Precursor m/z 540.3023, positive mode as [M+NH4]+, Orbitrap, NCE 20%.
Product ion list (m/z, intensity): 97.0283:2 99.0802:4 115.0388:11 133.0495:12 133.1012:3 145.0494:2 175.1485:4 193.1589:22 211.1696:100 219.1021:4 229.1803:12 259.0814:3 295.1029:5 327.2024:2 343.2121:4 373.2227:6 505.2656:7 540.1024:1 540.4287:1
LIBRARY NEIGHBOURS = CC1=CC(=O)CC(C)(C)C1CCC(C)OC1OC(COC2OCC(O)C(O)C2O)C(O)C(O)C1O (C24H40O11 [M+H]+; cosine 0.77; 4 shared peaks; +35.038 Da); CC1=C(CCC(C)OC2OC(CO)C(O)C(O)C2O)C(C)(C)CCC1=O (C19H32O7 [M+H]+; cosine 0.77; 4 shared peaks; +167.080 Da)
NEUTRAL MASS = 522.2676
FORMULA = C24H42O12
PRECURSOR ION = C24H46NO12+
FRAGMENTS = 229.1803 C13H25O3+, 211.1696 C13H23O2+, 193.1589 C13H21O+, 133.0495 C5H9O4+, 115.0388 C5H7O3+
CLASS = Organooxygen compounds / Carbohydrates and carbohydrate conjugates
SMILES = CC1CCC2(O1)C(C)(C)CC(OC1OC(COC3OCC(O)(CO)C3O)C(O)C(O)C1O)CC2(C)O
